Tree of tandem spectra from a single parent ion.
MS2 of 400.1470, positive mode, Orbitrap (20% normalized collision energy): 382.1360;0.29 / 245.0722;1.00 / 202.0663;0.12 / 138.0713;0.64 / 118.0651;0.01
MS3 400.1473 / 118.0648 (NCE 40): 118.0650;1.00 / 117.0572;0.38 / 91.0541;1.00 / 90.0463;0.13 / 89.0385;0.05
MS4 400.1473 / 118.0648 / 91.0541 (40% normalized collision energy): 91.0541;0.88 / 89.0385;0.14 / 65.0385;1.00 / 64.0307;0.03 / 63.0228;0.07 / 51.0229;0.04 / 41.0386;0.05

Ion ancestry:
C21H20F2N3O3+, minus C13H12F2N2O3 gives C8H8N+, minus CHN gives C7H7+
Adduct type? [M+H]+
Which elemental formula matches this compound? C21H19F2N3O3
Translate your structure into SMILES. c1cc(C(O)CNC(=O)NCc2ccc(Oc3cccnc3)c(F)c2)ccc1F
